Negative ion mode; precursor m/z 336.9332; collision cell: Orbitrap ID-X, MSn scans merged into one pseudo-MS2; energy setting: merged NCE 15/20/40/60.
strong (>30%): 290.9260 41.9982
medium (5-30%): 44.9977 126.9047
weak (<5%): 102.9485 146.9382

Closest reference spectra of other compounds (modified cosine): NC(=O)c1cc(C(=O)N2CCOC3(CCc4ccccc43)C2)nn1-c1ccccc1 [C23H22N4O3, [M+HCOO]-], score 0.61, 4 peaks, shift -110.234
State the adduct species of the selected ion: [M+HCOO]-
Provide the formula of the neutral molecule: C7H5IN2O3
State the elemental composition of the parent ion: C8H6IN2O5-
Anyone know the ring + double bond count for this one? 6
Name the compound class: Benzoic acids and derivatives
Contained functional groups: amide; nitro; benzene ring
Which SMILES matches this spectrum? NC(=O)c1ccc(I)c([N+](=O)[O-])c1
Annotated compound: 4-Iodo-3-nitrobenzamide
